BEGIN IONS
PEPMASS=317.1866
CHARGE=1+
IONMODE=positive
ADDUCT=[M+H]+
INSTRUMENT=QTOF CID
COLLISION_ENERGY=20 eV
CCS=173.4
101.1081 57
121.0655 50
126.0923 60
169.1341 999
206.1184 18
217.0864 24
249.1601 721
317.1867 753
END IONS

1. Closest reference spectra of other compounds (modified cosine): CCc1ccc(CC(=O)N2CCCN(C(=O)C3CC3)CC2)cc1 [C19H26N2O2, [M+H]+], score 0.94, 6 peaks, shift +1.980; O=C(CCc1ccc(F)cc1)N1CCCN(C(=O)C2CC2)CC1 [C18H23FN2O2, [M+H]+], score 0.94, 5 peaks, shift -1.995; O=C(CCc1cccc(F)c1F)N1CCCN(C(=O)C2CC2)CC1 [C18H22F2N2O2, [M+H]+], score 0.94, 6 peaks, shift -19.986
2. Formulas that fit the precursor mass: C15H25FN2O4 (-1.6 ppm), C18H24N2O3 (+2.0 ppm), C8H25FN8O2S (-3.8 ppm), C14H28F3O2P (+4.5 ppm), C11H21FN8O2 (+6.9 ppm); 24 CHNOPSFCl formulas within 10 ppm
3. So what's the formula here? C18H24N2O3
4. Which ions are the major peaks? 249.1601 C14H21N2O2+, 169.1341 C9H17N2O+, 126.0923 C7H12NO+
5. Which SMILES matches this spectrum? Cc1ccc(CC(=O)N2CCCN(C(=O)C3CC3)CC2)cc1O
